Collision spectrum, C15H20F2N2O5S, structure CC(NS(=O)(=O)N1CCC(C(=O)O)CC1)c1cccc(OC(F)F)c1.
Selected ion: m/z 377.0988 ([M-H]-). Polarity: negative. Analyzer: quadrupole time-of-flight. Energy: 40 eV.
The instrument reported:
**above 30% of base peak** 128.0719
**5-30%** 247.1463, 297.1437
**below 5%** 282.1210
CCS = 175.3
